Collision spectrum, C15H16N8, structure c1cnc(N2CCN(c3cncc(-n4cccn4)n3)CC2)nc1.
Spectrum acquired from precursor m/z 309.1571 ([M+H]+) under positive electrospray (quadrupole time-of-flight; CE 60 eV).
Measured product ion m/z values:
mz: 78.0341, int: 27
mz: 79.0292, int: 99 "C4H3N2+"
mz: 80.0497, int: 60
mz: 81.0448, int: 41 "C4H5N2+"
mz: 93.0450, int: 73 "C5H5N2+"
mz: 95.0607, int: 60
mz: 96.0560, int: 40 "C4H6N3+"
mz: 108.0558, int: 28 "C5H6N3+"
mz: 118.0402, int: 34 "C6H4N3+"
mz: 120.0561, int: 99 "C6H6N3+"
mz: 122.0718, int: 100 "C6H8N3+"
mz: 133.0636, int: 27 "C7H7N3+"
mz: 134.0713, int: 33 "C7H8N3+"
mz: 146.0713, int: 19 "C8H8N3+"
mz: 148.0876, int: 62 "C8H10N3+"
